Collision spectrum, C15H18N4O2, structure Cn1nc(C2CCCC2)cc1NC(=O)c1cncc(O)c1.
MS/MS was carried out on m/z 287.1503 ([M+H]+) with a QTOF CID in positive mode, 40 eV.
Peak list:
m/z 94.0290 <93> (C5H4NO+), 98.0717 <30> (C4H8N3+), 99.0556 <15>, 122.0240 <100> (C6H4NO2+), 166.1343 <47> (C9H16N3+), 167.1193 <8>, 219.0882 <13> (C10H11N4O2+), 287.1505 <10> (C15H19N4O2+)
Ion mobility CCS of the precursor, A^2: 177.6
